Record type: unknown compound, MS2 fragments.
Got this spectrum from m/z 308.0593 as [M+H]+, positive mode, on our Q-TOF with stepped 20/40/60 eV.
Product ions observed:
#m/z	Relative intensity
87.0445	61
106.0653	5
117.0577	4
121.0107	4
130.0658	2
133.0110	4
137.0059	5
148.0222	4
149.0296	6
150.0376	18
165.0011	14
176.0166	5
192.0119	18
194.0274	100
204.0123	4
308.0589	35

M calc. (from [M+H]+): 308.0593 - 1.0073 = 307.0520 Da
Formula: C14H13NO5S, +1.9 ppm, RDBE 9 (one of 61 candidates at 10 ppm).
Fragment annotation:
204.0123 C10H6NO2S+, loss of C4H8O3
194.0274 C9H8NO2S+, loss of C5H6O3
192.0119 C9H6NO2S+, loss of C5H8O3
176.0166 C9H6NOS+, loss of C5H8O4
150.0376 C8H8NS+, loss of C6H6O5
149.0296 C8H7NS+, loss of C6H7O5
148.0222 C8H6NS+, loss of C6H8O5
133.0110 C8H5S+, loss of C6H9NO5
87.0445 C4H7O2+, loss of C10H7NO3S
Final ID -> O=C(O)c1cc2cc(NC(=O)C3COCCO3)ccc2s1 | C14H13NO5S
